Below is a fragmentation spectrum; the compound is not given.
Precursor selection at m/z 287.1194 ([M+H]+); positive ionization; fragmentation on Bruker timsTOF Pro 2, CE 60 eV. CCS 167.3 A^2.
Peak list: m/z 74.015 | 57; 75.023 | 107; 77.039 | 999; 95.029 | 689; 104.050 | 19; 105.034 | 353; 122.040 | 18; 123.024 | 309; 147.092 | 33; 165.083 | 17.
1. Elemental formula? C16H15FN2O2
2. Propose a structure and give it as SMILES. O=C(NCCNC(=O)c1ccc(F)cc1)c1ccccc1
